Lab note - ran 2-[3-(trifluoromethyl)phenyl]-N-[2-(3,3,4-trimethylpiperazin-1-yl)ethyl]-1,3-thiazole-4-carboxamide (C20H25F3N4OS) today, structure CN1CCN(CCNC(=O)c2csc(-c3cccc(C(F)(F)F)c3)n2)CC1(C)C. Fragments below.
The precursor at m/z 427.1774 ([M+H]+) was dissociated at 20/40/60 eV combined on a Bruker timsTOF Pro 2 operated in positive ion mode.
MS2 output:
172.038 2
228.010 3
255.021 39
256.007 28
274.015 2
299.047 81
370.120 5
409.168 3
427.179 100
CCS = 206.7
